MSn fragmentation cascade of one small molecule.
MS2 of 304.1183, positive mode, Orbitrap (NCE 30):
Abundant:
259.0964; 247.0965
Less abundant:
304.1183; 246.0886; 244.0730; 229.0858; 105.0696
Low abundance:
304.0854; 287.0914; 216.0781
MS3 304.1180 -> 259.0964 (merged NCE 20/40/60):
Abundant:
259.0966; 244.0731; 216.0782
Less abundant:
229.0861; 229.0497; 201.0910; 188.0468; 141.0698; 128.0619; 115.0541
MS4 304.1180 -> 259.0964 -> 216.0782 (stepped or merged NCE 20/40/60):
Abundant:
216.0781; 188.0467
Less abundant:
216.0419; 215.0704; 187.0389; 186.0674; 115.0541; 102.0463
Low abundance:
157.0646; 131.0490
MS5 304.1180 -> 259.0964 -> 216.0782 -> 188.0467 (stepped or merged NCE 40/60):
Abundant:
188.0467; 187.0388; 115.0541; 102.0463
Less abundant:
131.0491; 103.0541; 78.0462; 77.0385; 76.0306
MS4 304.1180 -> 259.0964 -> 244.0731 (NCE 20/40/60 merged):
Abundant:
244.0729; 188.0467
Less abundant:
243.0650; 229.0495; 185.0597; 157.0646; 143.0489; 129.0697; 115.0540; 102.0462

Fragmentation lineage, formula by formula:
C16H18NO5+ -(CH3NO)-> C15H15O4+ -(C2H3O)-> C13H12O3+ -(C2H4)-> C11H8O3+
C16H18NO5+ -(CH3NO)-> C15H15O4+ -(CH3)-> C14H12O4+
Question: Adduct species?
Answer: [M+H]+
Question: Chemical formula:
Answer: C16H17NO5
Question: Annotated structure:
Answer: c12ccc(OC)c(OCC(N)=O)c1oc(=O)c1c2CCCC1
